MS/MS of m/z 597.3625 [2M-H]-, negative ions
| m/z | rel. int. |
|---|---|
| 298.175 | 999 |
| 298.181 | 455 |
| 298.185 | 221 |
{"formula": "C14H25N3O4", "instrument": "Bruker timsTOF Pro 2", "collision_energy": "20/40/60 eV combined", "ccs": "243.2"}
